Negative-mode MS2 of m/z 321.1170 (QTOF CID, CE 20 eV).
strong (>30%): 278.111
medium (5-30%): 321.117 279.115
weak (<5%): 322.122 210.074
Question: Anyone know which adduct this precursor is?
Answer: [M-H]-
Question: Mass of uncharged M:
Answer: 322.1241
Question: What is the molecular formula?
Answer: C15H16F2N4O2
Question: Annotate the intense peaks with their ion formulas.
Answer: 278.111 C14H14F2N3O-; 210.074 C11H10F2NO-
Question: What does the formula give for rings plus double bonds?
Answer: 9
Question: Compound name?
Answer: 3-(4,6-difluoro-2,3-dihydro-1-benzofuran-3-yl)-1-[3-(1H-imidazol-1-yl)propyl]urea
Question: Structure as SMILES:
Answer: O=C(NCCCn1ccnc1)NC1COc2cc(F)cc(F)c21
